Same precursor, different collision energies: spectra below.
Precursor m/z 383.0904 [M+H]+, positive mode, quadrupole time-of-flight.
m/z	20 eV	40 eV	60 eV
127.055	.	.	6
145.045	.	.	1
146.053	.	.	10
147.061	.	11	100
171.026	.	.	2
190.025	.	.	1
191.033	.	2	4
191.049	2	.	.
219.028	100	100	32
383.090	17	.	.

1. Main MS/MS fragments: 219.028 C12H8FOS+
2. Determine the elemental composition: C17H19FN2O3S2
3. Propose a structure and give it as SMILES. c1cc(F)ccc1-c1sc(C(=O)N2CCC(NS(C)(=O)=O)C2)cc1C
